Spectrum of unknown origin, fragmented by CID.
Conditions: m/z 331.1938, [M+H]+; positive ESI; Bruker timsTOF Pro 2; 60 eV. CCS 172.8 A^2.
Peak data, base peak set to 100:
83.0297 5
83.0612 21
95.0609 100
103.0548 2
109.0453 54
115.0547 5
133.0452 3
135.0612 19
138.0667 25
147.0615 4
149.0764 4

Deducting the [M+H]+ adduct from the precursor gives 331.1938 - 1.0073 = 330.1865 Da.
With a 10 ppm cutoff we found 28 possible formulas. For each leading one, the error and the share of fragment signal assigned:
C15H24F2N4O2 -0.6 ppm, 95%
C18H23FN4O +2.8 ppm, 100%
C15H27FN4OS -7.4 ppm, 95%
Going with C18H23FN4O here - most fragments fit it, +2.8 ppm off, RDBE 9.
Identify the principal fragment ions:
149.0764 C10H10F+, loss of C8H14N4O
138.0667 C6H8N3O+, loss of C12H16FN
135.0612 C9H8F+, loss of C9H16N4O
115.0547 C9H7+, loss of C9H17FN4O
109.0453 C7H6F+, loss of C11H18N4O; fluorobenzyl
95.0609 C5H7N2+, loss of C13H17FN2O
83.0612 C4H7N2+, loss of C14H17FN2O
Product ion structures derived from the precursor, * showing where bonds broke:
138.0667 *C(=O)NCc1cnn(C)c1
109.0453 *Cc1cccc(F)c1
95.0609 *Cc1cnn(C)c1
83.0612 *c1cnn(C)c1
Formula C18H23FN4O - structure Cn1cc(CNC(=O)N2CCC(Cc3cccc(F)c3)CC2)cn1.
